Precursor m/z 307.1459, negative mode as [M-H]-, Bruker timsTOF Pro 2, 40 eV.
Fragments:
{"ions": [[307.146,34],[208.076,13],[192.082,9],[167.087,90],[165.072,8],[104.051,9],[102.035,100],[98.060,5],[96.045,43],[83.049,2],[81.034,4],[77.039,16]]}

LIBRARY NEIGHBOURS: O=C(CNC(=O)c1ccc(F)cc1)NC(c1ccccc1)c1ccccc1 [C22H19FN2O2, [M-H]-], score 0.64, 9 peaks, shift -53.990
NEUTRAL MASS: 308.1525
CANDIDATE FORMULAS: C14H23F3N2S (-0.7 ppm), C13H26Cl2N4 (-0.9 ppm), C19H20N2O2 (+2.3 ppm), C9H18F2N8O2 (+3.6 ppm), C16H24ClF3 (+4.3 ppm); 26 CHNOPSFCl formulas within 10 ppm
FORMULA: C19H20N2O2
GROUPS: amide; lactam; benzene ring
SMILES: N(C(=O)C1CCCC(=O)N1)C(c1ccccc1)c1ccccc1
